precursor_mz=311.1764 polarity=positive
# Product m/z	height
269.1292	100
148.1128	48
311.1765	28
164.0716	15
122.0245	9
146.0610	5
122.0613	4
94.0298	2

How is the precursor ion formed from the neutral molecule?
[M+H]+
Formula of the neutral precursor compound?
C19H22N2O2
Formula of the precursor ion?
C19H23N2O2+
Best-matching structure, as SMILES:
Cc1cc2c(cc1C)N(C(=O)c1ncccc1OC(C)C)CC2
Instrument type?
Bruker timsTOF Pro 2
CE:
20 eV
Collision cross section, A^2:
174.7
